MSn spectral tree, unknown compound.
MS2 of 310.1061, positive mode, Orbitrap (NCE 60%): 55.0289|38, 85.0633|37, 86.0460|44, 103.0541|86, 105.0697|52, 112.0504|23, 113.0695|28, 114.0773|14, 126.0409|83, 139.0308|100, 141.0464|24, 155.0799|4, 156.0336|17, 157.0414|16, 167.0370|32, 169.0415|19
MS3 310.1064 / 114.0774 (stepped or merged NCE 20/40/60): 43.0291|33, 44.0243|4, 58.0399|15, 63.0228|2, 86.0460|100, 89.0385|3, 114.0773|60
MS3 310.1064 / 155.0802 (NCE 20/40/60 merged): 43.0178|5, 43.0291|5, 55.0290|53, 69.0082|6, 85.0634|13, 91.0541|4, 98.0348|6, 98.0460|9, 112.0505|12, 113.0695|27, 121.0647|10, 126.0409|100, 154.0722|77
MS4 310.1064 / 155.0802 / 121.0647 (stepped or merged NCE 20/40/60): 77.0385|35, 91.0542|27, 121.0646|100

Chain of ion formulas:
C13H17ClN5O2+, minus C10H9ClO2 gives C3H8N5+
C13H17ClN5O2+, minus C8H8ClO gives C5H9N5O+
Question: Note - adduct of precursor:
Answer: [M+H]+
Question: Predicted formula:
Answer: C13H16ClN5O2
Question: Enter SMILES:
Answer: CCn1nnc(NC(=O)COc2cc(C)c(Cl)c(C)c2)n1
